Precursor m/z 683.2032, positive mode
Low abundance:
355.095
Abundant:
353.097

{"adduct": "[2M+Na]+", "formula": "C14H22N2O3S2", "precursor_ion": "C28H44N4NaO6S4+", "instrument": "Bruker timsTOF Pro 2", "collision_energy": "60 eV", "ccs": "238.6"}
